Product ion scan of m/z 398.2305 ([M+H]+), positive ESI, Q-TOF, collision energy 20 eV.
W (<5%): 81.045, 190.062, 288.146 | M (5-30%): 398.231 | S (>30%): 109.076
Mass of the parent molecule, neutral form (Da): 397.2226
Anyone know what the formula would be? C20H27N7O2
Hydrogen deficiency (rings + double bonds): 11
SMILES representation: CCn1cc(CN2CCCN(C(=O)c3cnc4c(cnn4C)c3OC)CC2)cn1
